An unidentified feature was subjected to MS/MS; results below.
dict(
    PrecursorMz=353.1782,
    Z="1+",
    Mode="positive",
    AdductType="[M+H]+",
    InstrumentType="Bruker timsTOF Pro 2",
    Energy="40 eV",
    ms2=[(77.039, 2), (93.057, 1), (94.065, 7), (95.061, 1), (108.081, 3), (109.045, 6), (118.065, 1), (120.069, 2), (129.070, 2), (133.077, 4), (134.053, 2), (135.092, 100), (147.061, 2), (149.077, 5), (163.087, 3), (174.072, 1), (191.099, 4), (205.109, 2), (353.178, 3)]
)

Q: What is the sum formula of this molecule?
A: C20H21FN4O
Q: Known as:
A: 6-{3-[1-(5-fluoro-2-methylphenyl)cyclopropyl]-1,2,4-oxadiazol-5-yl}-1-methyl-4,5,6,7-tetrahydro-1H-indazole
Q: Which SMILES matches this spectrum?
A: c1(F)ccc(C)c(C2(c3noc(C4CCc5cnn(C)c5C4)n3)CC2)c1
